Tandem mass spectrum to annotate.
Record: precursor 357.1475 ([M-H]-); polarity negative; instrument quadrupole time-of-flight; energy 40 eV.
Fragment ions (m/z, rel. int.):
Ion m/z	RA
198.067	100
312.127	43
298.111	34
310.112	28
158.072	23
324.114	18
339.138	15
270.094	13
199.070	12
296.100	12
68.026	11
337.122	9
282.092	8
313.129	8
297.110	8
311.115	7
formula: C20H18N6O
smiles: c1(C)c[nH]c(-c2ccccc2NC(=O)c2ccc(-n3cncn3)c(C)c2)n1
name: 3-methyl-N-[2-(4-methyl-1H-imidazol-2-yl)phenyl]-4-(1H-1,2,4-triazol-1-yl)benzamide
